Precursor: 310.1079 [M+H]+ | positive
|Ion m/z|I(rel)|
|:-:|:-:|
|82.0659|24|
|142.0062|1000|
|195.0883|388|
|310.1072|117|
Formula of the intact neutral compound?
C13H16ClN5O2
Fragment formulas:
195.0883 C8H11N4O2+, 142.0062 C6H5ClNO+
Calc. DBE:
8
Structural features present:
amide; alcohol; pyrrolidine; aryl chloride
Resolved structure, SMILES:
C(=O)(c1cc(Cl)cn1C)N1CCC(O)(Cn2ccnn2)C1
Compound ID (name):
1-(4-chloro-1-methyl-1H-pyrrole-2-carbonyl)-3-[(1H-1,2,3-triazol-1-yl)methyl]pyrrolidin-3-ol
Instrument:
Bruker timsTOF Pro 2
Collision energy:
20 eV
Collision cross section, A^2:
166.8
